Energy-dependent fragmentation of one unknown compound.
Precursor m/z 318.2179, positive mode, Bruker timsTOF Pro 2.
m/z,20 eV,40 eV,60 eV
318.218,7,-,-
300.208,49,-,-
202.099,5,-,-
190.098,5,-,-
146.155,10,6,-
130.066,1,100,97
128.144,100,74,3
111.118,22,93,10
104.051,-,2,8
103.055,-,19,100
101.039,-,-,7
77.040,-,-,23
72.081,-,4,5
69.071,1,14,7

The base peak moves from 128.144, C8H18N+, at the lowest energy to 103.055, C8H7+, at the highest.
1. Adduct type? [M+H]+
2. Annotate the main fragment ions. 300.208 C18H26N3O+; 130.066 C9H8N+; 128.144 C8H18N+; 111.118 C8H15+; 103.055 C8H7+; 77.040 C6H5+; 69.071 C5H9+
3. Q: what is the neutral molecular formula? C18H27N3O2
4. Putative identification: 1-[1-(3-cyanophenyl)ethyl]-3-(3-hydroxy-2,2,4-trimethylpentyl)urea
5. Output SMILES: C(C)(C)(CNC(=O)NC(C)c1cccc(C#N)c1)C(O)C(C)C
